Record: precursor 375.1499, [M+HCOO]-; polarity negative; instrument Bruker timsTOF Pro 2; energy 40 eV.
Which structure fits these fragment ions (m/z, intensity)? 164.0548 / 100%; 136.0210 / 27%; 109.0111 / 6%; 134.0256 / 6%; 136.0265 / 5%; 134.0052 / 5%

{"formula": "C17H22N4OS", "rdbe": "9", "name": "1-(3,4-dihydro-2H-1-benzothiopyran-4-yl)-3-[3-(5-methyl-1H-pyrazol-4-yl)propyl]urea", "smiles": "c1(CCCNC(=O)NC2CCSc3ccccc32)cn[nH]c1C"}
